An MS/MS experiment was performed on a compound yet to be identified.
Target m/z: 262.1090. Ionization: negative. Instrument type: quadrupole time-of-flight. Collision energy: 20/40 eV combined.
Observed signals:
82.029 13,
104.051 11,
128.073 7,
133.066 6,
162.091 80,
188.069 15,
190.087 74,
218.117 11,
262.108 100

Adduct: [M-H]-
Formula: C14H17NO4
Smiles: CCOC1CC1C(=O)NCc1cccc(C(=O)O)c1
